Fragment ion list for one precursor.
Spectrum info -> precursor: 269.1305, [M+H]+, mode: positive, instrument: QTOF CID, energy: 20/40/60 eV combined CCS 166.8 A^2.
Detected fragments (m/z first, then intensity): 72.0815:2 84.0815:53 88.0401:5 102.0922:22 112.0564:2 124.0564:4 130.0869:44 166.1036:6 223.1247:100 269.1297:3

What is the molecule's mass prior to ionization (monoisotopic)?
268.1223
Which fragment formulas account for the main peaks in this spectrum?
223.1247 C12H16FN2O+; 130.0869 C6H12NO2+; 84.0815 C5H10N+
Looking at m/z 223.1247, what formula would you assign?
C12H16FN2O+
Formula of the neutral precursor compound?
C13H17FN2O3
Substructures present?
carboxylic acid, amide, secondary amine, benzene ring, aryl fluoride
Annotated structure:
CCCC(NCC(=O)Nc1cccc(F)c1)C(=O)O
